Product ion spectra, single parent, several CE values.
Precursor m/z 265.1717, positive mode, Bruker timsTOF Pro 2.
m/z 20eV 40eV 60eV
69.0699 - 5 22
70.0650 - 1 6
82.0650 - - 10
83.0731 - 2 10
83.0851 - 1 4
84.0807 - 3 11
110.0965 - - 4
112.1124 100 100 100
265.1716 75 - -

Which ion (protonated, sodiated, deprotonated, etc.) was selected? [M+H]+
Which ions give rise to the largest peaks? 112.1124 C7H14N+; 84.0807 C5H10N+; 69.0699 C5H9+
Give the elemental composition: C15H21FN2O
Give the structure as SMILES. Cc1ccc(F)cc1NC(=O)CN1CCCC(C)C1
